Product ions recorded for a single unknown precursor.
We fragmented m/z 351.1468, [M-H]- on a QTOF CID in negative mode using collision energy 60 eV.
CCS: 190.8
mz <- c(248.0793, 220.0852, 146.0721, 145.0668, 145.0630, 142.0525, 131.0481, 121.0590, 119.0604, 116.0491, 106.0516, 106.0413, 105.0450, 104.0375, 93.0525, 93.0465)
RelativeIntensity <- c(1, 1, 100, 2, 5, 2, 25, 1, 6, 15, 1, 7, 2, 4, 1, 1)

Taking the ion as [M-H]-, the neutral mass is 351.1468 + 1.0073 = 352.1541 Da.
Taking C19H20N4O3 from the 60 candidates at 10 ppm (+1.5 ppm error, RDBE 12).
Reading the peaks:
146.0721 C8H8N3-, loss of C11H11NO3
116.0491 C8H6N-, loss of C11H13N3O3
Compound: Cc1cc2ncc(C(=O)NC(c3ccccc3)C(C)C(=O)O)c(C)n2n1; Formula: C19H20N4O3
